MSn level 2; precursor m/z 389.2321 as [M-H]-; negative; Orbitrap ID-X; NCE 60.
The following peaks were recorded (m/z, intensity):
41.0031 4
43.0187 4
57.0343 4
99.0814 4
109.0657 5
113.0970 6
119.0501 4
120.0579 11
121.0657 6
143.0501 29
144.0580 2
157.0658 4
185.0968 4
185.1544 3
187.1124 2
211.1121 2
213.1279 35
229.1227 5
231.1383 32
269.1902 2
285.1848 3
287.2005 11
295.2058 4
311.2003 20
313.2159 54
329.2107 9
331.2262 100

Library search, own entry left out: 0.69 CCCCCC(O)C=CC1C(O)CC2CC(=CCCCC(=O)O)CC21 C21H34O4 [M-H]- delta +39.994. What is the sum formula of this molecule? C23H34O5. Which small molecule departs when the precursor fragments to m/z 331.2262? C2H2O2. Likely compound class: Phenoxyacetic acid derivatives. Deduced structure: CCCCCC(O)CCC1C(O)CC2Cc3c(cccc3OCC(=O)O)CC21. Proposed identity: Treprostinil.
